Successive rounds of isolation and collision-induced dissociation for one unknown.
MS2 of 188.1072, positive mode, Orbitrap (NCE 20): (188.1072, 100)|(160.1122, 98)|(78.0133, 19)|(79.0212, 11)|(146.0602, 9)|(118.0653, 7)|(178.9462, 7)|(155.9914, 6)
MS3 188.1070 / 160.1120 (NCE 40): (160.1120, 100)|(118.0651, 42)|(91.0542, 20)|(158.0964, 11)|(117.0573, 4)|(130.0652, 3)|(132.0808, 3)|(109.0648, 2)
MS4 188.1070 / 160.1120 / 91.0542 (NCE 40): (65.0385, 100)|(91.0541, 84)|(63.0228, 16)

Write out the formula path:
C12H14NO+, minus CO gives C11H14N+, minus C4H7N gives C7H7+
What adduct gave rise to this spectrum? [M+H-H2O]+. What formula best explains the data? C12H15NO2. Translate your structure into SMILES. O=C(O)Cc1ccccc1N1CCCC1.
